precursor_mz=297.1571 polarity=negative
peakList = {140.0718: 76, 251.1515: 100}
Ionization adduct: [M+HCOO]-. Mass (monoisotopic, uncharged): 252.1586. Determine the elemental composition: C12H20N4O2. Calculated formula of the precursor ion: C13H21N4O4-. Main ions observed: 251.1515 C12H19N4O2-, 140.0718 C7H10NO2-. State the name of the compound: 3-(1,3-dimethyl-1H-pyrazol-4-yl)-1-[(1S,2S)-2-hydroxycyclohexyl]urea. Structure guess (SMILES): Cc1nn(C)cc1NC(=O)NC1CCCCC1O. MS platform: Bruker timsTOF Pro 2. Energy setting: 20 eV. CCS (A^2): 174.3.
